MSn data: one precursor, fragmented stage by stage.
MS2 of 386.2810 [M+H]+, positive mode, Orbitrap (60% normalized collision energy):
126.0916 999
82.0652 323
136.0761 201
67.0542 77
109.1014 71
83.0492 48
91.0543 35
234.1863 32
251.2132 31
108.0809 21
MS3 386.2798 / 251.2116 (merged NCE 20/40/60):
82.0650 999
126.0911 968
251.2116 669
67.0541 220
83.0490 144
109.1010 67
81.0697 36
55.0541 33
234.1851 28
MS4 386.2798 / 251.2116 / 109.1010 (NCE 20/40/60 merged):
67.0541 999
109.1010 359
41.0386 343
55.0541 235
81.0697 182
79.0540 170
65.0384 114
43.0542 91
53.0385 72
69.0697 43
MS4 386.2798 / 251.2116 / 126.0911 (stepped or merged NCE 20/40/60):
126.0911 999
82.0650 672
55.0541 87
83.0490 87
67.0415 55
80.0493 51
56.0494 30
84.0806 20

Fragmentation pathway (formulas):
C23H36N3O2+, minus C8H9NO gives C15H27N2O+, minus C7H14N2O gives C8H13+
C23H36N3O2+, minus C8H9NO gives C15H27N2O+, minus C8H15N gives C7H12NO+
Q: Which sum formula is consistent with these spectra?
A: C23H35N3O2
Q: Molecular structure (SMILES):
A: Cc1[nH]c(C(=O)N2CCC(CC(=O)NCCC3=CCCCC3)CC2)c(C)c1C
Q: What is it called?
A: N-[2-(CYCLOHEX-1-EN-1-YL)ETHYL]-2-[1-(3,4,5-TRIMETHYL-1H-PYRROLE-2-CARBONYL)PIPERIDIN-4-YL]ACETAMIDE
